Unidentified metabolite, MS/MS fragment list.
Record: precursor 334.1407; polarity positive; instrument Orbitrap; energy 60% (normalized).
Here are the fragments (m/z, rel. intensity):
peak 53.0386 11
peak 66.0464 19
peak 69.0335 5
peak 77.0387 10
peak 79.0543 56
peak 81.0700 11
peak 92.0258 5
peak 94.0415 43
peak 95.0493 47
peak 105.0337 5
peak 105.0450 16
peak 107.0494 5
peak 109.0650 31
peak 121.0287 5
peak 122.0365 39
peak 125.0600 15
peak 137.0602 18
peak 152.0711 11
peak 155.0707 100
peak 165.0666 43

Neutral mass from [M+H]+: 334.1407 - 1.0073 = 333.1334 Da.
26 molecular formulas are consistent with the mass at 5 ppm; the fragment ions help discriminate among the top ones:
C13H20FN3O6 -0.6 ppm, 100%
C14H24NO6P -2.1 ppm, 88%
C15H24ClNO5 -2.6 ppm, 86%
C16H19N3O5 +2.9 ppm, 100%
C14H21F2N3O2S +3.5 ppm, 100%
Coverage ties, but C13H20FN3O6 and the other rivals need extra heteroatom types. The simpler C16H19N3O5 is right (+2.9 ppm; RDBE 9).
Fragments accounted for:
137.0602 C8H9O2+, loss of C8H11N3O3
125.0600 C7H9O2+, loss of C9H11N3O3
122.0365 C7H6O2+, loss of C9H14N3O3
109.0650 C7H9O+, loss of C9H11N3O4
95.0493 C6H7O+, loss of C10H13N3O4
94.0415 C6H6O+, loss of C10H14N3O4
79.0543 C6H7+, loss of C10H13N3O5
Parts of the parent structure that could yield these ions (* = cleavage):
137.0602 *c1ccc(OC)c(OC)c1
Here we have 1-(3,4-DIMETHOXYPHENYL)-N-ETHYL-6-METHOXY-4-OXO-1,4-DIHYDROPYRIDAZINE-3-CARBOXAMIDE, C16H19N3O5, whose SMILES is CCNC(=O)c1nn(-c2ccc(OC)c(OC)c2)c(OC)cc1=O.
